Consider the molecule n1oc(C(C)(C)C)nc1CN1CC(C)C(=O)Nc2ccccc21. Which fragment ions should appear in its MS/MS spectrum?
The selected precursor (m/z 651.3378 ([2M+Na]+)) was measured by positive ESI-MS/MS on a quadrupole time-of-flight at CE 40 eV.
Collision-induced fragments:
133.077 19 C8H9N2+
149.071 2 C8H9N2O+
189.103 100 C11H13N2O+
211.085 30 C11H12N2NaO+
337.164 94 C17H22N4NaO2+
